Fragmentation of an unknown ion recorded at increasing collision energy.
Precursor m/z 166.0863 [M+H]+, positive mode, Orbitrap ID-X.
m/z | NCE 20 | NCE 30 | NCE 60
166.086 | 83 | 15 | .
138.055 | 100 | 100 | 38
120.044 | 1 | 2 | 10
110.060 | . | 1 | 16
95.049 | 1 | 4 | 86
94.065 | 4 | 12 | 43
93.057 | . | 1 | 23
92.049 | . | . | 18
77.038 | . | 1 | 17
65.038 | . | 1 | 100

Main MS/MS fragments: 138.055 C7H8NO2+, 110.060 C6H8NO+, 95.049 C6H7O+, 94.065 C6H8N+, 93.057 C6H7N+, 92.049 C6H6N+, 77.038 C6H5+. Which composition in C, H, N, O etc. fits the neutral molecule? C9H11NO2. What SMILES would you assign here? c1ccc(C(=O)OCC)cc1N. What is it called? Ethyl 3-aminobenzoate.
